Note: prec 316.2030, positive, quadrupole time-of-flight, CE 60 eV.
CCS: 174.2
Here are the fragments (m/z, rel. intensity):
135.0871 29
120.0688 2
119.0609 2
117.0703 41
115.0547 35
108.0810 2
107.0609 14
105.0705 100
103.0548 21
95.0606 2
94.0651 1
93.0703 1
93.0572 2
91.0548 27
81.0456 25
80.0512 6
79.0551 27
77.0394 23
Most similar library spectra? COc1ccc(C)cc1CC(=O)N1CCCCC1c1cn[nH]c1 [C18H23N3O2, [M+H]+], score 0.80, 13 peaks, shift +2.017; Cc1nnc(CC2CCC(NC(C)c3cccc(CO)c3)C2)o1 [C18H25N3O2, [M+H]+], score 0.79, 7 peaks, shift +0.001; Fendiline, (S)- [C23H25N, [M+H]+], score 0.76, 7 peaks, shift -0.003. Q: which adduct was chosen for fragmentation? [M+H]+. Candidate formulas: C16H30NO3P (-1.9 ppm), C8H26FN9OS (-2.5 ppm), C18H25N3O2 (+3.3 ppm), C12H27F2N3O4 (-3.9 ppm); 19 CHNOPSFCl formulas within 10 ppm. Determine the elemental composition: C18H25N3O2. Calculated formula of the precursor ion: C18H26N3O2+. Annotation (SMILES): CC(NCC1CCCOC1c1ccn[nH]1)c1cccc(CO)c1.
